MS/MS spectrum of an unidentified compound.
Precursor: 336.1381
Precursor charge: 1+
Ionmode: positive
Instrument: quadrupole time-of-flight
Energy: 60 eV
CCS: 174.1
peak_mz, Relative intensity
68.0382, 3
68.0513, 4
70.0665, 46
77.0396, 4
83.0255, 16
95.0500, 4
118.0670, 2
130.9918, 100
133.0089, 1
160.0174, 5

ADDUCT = [M+H]+
FORMULA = C16H21N3O3S
NAME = 4-[(3-phenoxypyrrolidin-1-yl)sulfonyl]-1-(propan-2-yl)-1H-pyrazole
SMILES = O=S(=O)(c1cnn(C(C)C)c1)N1CCC(Oc2ccccc2)C1
